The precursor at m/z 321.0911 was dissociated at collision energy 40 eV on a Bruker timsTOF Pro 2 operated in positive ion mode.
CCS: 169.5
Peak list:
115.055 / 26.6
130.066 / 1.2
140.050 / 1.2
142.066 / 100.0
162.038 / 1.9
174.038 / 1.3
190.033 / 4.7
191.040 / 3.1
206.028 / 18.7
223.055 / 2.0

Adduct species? [M+H]+. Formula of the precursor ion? C15H17N2O4S+. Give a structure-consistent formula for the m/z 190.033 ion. C10H8NOS+. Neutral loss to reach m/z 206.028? C5H9NO2. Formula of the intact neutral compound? C15H16N2O4S. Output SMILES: c1c(C)cnc2c(S(=O)(=O)NC3CC(C(=O)O)C3)cccc12.
